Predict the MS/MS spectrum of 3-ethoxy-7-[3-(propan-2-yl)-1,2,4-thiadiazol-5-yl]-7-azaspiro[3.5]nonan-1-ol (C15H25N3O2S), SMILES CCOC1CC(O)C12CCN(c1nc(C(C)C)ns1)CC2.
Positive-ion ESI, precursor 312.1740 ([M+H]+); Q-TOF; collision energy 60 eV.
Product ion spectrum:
big peaks, above 30% of base peak: 83.0493 / 77.0386 / 129.0486 / 156.0597 / 82.0652 / 102.0374 / 91.0544 / 79.0541 / 210.1066 / 94.0650 / 70.0653. mid-size peaks, 5-30%: 87.0011 / 81.0700 / 240.1174 / 112.0759 / 80.0495 / 121.0763 / 108.0809 / 96.0809 / 93.0700.
Collision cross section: 176.4
